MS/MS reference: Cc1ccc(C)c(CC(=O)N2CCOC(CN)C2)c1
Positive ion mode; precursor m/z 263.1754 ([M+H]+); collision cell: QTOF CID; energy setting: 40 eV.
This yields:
mz,intensity,formula
119.0861,100,C9H11+
117.1027,6,C5H13N2O+
117.0706,4,C9H9+
104.0621,2,C8H8+
103.0552,2,C8H7+
100.0765,9,C5H10NO+
91.0549,12,C7H7+
88.0765,6,C4H10NO+
74.0610,6,C3H8NO+
CCS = 159.9
